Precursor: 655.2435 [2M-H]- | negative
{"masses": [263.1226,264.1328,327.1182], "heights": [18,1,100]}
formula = C15H21FN2O3S
precursor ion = C30H41F2N4O6S2-
groups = carboxylic acid; amide; pyrrolidine; thiazole
smiles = Cc1nc(CC(C)C)c(C(=O)N2CCC(CF)(C(=O)O)C2)s1
name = 3-(fluoromethyl)-1-[2-methyl-4-(2-methylpropyl)-1,3-thiazole-5-carbonyl]pyrrolidine-3-carboxylic acid
instrument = Bruker timsTOF Pro 2
collision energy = 20 eV
ccs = 249.1
